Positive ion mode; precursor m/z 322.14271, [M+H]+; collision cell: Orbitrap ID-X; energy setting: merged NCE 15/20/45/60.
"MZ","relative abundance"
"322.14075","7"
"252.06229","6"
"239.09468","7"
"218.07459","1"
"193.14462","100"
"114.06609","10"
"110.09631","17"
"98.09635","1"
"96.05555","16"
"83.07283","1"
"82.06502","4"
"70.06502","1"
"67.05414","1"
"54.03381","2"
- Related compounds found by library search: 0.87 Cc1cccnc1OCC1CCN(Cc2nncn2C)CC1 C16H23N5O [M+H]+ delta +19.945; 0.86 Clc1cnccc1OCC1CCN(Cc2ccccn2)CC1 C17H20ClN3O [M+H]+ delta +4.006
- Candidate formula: C15H20ClN5O
- Candidate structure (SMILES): Cn1ncnc1CN1CCC(COc2ccncc2Cl)CC1
